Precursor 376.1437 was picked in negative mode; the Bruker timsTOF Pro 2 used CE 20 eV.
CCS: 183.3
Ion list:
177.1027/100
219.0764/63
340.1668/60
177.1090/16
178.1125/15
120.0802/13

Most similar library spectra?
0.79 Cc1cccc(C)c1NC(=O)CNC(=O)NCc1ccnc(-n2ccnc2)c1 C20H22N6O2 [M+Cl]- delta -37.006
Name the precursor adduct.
[M+Cl]-
Theoretical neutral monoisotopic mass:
341.1739
Possible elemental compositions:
C19H23N3O3 (+1.0 ppm), C14H26F3N3OS (-1.7 ppm), C16H27ClF3NO (+2.8 ppm), C12H28FN5OS2 (+6.9 ppm), C15H19N9O (+8.9 ppm); 42 CHNOPSFCl formulas within 10 ppm
Formula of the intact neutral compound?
C19H23N3O3
Annotate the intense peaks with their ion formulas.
340.1668 C19H22N3O3-; 219.0764 C11H11N2O3-; 177.1027 C10H13N2O-; 120.0802 C8H10N-
Any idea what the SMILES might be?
COc1cccc(CNC(=O)NCC(=O)Nc2c(C)cccc2C)c1
